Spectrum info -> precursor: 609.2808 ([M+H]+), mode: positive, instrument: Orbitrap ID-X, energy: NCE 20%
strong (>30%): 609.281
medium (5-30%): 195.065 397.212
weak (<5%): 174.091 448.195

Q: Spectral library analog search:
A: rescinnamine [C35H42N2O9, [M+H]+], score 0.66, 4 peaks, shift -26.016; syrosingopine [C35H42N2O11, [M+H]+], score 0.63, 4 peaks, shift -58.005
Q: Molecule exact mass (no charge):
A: 608.2734
Q: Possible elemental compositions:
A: C33H40N2O9 (+0.2 ppm), C30H32F4N10 (-2.0 ppm), C27H51Cl2FO7S (+3.1 ppm), C27H48ClF3O7S (-4.3 ppm); 277 CHNOPSFCl formulas within 5 ppm
Q: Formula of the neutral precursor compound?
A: C33H40N2O9
Q: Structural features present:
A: ester, methoxy, tertiary amine, benzene ring, indole, piperidine
Q: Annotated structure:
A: COC(=O)C1C2CC3c4[nH]c5cc(OC)ccc5c4CCN3CC2CC(OC(=O)c2cc(OC)c(OC)c(OC)c2)C1OC
Q: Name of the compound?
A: reserpine
Q: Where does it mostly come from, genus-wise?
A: Rauvolfia
